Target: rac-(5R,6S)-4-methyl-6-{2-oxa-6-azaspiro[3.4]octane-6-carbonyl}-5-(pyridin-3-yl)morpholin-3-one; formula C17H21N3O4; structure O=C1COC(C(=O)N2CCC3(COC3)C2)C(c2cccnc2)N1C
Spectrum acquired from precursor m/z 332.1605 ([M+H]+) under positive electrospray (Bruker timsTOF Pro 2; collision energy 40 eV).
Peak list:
mzs: [121.076, 133.076, 140.035, 161.072, 191.083, 219.077, 226.134, 332.162]
intensities: [10, 9, 11, 100, 11, 12, 11, 12]
CCS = 186.7
